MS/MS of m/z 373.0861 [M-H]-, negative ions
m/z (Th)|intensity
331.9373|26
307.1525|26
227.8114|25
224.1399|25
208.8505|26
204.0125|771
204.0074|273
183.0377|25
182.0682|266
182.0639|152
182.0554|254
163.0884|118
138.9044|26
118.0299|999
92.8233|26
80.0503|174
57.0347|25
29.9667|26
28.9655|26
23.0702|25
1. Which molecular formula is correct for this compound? C18H18N2O5S
2. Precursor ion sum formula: C18H17N2O5S-
3. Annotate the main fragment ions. 204.0125 C10H6NO2S-, 80.0503 C5H6N-
4. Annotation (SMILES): CC1(C(=O)O)CCN(C(=O)c2cnc(-c3ccc4c(c3)OCO4)s2)CC1
5. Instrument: Bruker timsTOF Pro 2
6. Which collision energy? 60 eV
7. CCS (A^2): 210.8
